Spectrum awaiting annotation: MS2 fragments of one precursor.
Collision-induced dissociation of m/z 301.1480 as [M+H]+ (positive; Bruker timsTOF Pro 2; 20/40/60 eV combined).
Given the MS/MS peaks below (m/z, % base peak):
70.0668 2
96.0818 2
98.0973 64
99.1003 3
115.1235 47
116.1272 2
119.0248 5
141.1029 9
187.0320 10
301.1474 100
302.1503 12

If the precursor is [M+H]+, then M = 301.1480 - 1.0073 = 300.1407 Da.
Formula: C13H18F2N4O2, +3.1 ppm, RDBE 6 (one of 29 candidates at 10 ppm).
Fragment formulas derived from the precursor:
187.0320 C7H5F2N2O2+, loss of C6H14N2
141.1029 C7H13N2O+, loss of C6H6F2N2O
115.1235 C6H15N2+, loss of C7H4F2N2O2
98.0973 C6H12N+, loss of C7H7F2N3O2
Formula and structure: C13H18F2N4O2; CN1CCC(NC(=O)Nc2ccc(OC(F)F)nc2)CC1
